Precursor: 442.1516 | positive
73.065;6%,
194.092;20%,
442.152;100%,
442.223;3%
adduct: [M+H]+
candidate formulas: C13H30ClF2N5O3S2 (-0.8 ppm), C21H20FN5O5 (-1.2 ppm), C20H24FNO9 (+1.8 ppm), C22H24FN5S2 (-3.2 ppm), C19H19F4N5O3 (+4.4 ppm); 113 CHNOPSFCl formulas within 5 ppm
formula: C21H20FN5O5
fragments: 194.092 C9H12N3O2+
smiles: COc1cc2nc(NC(=O)CN3C(=O)NC(C)(c4ccc(F)cc4)C3=O)[nH]c2cc1OC
instrument: Orbitrap ID-X
collision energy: NCE 20%
